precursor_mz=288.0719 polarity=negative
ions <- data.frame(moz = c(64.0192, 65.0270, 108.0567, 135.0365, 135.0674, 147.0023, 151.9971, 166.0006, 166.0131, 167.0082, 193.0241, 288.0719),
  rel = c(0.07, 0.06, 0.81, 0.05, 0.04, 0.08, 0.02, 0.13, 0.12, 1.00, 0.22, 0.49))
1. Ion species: [M-H]-
2. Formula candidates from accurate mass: C9H17F2NO5S (-1.3 ppm), C10H10F3N5O2 (+1.8 ppm), C13H12FN5S (-2.0 ppm), C12H16FNO4S (+2.7 ppm); 17 CHNOPSFCl formulas within 5 ppm
3. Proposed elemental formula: C13H12FN5S
4. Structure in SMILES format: Cc1nc(C2CN(c3nc4cccc(F)c4s3)C2)n[nH]1
5. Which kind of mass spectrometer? Orbitrap ID-X, MSn scans merged into one pseudo-MS2
6. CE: stepped or merged NCE 20/30/40/60
